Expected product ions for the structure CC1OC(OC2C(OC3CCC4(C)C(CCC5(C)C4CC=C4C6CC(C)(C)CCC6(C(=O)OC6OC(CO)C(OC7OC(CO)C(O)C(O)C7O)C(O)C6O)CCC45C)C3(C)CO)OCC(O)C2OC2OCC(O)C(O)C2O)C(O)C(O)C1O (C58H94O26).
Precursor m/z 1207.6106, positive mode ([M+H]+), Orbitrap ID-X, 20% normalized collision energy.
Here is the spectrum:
dominant, >30% | 437.3439, 279.1094, 455.3546, 309.1200, 129.0551, 273.0986, 85.0286, 295.1047, 97.0287, 115.0393, 243.0877, 111.0444, 147.0658, 225.0771, 207.1758
intermediate, 5-30% | 409.3475
